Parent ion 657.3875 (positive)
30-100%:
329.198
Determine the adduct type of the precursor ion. [2M+H]+. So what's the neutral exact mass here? 328.1899. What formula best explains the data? C18H24N4O2. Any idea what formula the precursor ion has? C36H49N8O4+. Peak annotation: 329.198 C18H25N4O2+. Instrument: Bruker timsTOF Pro 2. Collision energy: 20 eV. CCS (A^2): 245.1.
